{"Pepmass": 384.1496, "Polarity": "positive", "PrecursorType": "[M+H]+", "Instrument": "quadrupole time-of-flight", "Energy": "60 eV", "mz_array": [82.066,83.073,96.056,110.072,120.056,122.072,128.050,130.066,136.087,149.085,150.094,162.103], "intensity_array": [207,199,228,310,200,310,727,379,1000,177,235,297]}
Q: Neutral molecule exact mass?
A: 383.1416
Q: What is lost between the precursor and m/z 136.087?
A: C12H12N2O2S
Q: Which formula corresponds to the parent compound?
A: C19H21N5O2S
Q: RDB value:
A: 12
Q: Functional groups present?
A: sulfonamide, benzene ring, pyridine, piperidine
Q: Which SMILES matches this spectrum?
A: O=S(=O)(c1cnc2ccccc2c1)N1CCCC(c2nncn2C2CC2)C1
